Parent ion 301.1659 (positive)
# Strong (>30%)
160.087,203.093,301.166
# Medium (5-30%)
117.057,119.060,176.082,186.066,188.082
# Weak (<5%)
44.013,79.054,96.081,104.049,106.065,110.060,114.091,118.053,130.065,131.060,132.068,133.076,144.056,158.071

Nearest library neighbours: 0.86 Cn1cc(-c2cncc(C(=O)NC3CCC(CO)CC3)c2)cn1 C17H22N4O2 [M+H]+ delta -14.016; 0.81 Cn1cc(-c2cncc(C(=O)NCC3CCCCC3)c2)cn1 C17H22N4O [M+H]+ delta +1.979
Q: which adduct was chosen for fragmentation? [M+H]+
Candidate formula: C16H20N4O2
RDBE: 9
List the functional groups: amide; alcohol; pyridine; pyrazole
Structure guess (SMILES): C1CC(O)CCC1NC(=O)c1cncc(-c2cnn(C)c2)c1
Which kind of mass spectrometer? Orbitrap ID-X
Energy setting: merged NCE 20/45/60
